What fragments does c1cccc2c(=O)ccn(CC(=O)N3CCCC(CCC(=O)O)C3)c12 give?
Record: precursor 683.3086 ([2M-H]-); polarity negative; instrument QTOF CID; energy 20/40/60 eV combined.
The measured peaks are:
>30%: 341.1500
5-30%: 184.0405 156.1029
